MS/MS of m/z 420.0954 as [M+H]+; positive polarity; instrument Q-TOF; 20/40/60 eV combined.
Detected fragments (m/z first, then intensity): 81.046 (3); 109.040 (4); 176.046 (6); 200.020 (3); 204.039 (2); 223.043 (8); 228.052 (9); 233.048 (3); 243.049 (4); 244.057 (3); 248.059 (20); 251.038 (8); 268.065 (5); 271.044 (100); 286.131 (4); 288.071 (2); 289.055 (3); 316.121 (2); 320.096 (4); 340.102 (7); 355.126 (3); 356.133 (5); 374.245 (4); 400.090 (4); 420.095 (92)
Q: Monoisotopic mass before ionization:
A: 419.0875
Q: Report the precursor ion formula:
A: C15H17F3N5O4S+
Q: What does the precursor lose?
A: FH (hydrogen fluoride) to 400.090; O2S (sulfur dioxide) to 356.133
Q: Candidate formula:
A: C15H16F3N5O4S
Q: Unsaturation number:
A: 9
Q: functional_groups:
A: amide; methoxy; pyrazole; trifluoromethyl
Q: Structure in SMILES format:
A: COc1ccc(-n2ncc(C(=O)NC3CS(=O)(=O)C3(C)C)c2C(F)(F)F)nn1
